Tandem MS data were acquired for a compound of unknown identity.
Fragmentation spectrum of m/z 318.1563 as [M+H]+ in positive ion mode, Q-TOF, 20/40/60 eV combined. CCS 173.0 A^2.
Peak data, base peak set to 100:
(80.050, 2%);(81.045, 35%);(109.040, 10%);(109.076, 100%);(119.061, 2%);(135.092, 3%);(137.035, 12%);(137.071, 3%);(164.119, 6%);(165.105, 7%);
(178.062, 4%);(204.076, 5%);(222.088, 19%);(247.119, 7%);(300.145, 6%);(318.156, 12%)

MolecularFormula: C15H19N5O3. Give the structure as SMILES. CCn1cc(C2OCCC2NC(=O)c2ccc(OC)nn2)cn1.
